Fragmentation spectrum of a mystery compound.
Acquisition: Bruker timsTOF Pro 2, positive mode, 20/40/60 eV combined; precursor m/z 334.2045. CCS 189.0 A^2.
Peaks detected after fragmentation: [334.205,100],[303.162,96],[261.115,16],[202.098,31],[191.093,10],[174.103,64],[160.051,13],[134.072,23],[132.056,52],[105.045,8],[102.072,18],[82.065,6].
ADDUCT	[M+H]+
FORMULA	C17H24FN5O
SMILES	CNCC1CC(F)CN1C(=O)c1cc(C)nc2c1cnn2C(C)C
